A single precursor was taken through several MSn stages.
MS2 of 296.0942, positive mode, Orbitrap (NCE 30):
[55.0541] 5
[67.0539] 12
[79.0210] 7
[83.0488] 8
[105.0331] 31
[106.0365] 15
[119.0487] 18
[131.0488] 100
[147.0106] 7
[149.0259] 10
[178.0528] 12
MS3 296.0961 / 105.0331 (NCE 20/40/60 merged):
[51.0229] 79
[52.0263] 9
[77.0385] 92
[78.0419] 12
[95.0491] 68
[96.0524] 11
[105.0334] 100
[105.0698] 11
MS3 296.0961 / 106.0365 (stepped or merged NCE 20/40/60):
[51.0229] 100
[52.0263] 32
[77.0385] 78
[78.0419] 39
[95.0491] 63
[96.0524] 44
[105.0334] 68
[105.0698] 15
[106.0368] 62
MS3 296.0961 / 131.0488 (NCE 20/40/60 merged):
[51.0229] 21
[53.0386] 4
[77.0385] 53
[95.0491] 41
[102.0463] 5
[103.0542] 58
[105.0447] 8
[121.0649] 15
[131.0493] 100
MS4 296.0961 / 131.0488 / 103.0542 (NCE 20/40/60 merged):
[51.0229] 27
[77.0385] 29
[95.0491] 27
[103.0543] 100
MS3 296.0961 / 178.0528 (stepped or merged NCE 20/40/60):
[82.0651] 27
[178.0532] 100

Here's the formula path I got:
C14H18NO4S+, minus C7H13NO3S gives C7H5O+
C14H18NO4S+, minus C5H11NO3S gives C9H7O+, minus CO gives C8H7+
C14H18NO4S+, minus C8H6O gives C6H12NO3S+
{"adduct": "[M+H-H2O]+", "formula": "C14H19NO5S", "smiles": "O=C(O)c1ccc(CCNS(=O)(=O)CC2CCCO2)cc1"}
